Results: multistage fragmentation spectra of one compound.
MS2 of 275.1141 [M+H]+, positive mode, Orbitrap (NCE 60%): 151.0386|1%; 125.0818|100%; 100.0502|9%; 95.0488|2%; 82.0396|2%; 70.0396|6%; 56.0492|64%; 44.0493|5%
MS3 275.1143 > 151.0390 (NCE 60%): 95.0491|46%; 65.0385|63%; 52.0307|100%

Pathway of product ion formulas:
C13H15N4O3+ -(C5H8N4)-> C8H7O3+
1. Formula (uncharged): C13H14N4O3
2. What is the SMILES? COc1ccc(O)c(C(=O)N2CCn3cnnc3C2)c1
